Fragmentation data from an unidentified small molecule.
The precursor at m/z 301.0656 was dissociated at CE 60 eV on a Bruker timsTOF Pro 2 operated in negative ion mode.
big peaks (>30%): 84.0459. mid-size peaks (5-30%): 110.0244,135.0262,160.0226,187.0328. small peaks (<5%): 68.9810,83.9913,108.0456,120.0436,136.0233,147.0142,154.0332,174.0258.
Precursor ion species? [M-H]-
State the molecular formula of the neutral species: C15H14N2O3S
Q: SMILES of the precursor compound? O=C(O)C1CC1C(=O)NCc1csc(-c2ccccc2)n1
